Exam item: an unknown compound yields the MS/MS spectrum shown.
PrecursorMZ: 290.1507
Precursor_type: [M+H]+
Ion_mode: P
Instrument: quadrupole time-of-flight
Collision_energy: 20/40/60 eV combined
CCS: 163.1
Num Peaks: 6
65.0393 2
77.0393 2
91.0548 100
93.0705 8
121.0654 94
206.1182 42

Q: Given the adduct [M+H]+, what is the neutral mass? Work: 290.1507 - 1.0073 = 289.1434 Da.
For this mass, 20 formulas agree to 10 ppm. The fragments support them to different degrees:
C8H19N9OS +0.3 ppm, 100%
C12H20FN3O4 -1.2 ppm, 100%
C15H19N3O3 +2.7 ppm, 100%
Result: C15H19N3O3 (+2.7 ppm, RDBE 8). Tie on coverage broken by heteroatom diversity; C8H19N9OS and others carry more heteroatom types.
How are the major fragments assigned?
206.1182 C12H16NO2+, loss of C3H4N2O
121.0654 C8H9O+, loss of C7H11N3O2
93.0705 C7H9+, loss of C8H11N3O3
91.0548 C7H7+, loss of C8H13N3O3; benzyl/tropylium
Substructure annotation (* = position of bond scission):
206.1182 *C1COCCN1Cc1ccccc1OC
121.0654 *Cc1ccccc1OC
93.0705 *Cc1ccccc1*
91.0548 *Cc1ccccc1*
Correct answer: N1(Cc2ccccc2OC)CCOCC1c1nc(C)no1 with formula C15H19N3O3
